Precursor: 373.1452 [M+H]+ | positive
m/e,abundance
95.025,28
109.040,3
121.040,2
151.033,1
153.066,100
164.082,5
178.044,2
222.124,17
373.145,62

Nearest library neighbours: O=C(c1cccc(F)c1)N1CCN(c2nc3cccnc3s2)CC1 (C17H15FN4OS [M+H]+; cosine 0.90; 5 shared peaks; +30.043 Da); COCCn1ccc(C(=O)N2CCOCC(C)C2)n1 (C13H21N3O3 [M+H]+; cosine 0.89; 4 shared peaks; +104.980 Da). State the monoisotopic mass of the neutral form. 372.1368. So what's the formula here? C17H20N6O2S. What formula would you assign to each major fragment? 222.124 C11H16N3O2+; 164.082 C8H10N3O+; 153.066 C7H9N2O2+; 95.025 C4H3N2O+. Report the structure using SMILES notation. COCCn1cc(C(=O)N2CCN(c3ncnc4sccc34)CC2)cn1. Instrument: Bruker timsTOF Pro 2. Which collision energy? 20/40/60 eV combined. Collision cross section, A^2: 172.5.
